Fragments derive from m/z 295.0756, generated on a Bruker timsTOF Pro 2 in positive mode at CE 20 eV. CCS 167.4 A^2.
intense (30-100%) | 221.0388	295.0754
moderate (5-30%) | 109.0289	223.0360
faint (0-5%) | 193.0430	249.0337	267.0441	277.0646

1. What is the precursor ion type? [M+H]+
2. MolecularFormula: C13H14N2O4S
3. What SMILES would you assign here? CCOC(=O)Cc1csc(NC(=O)c2occc2C)n1
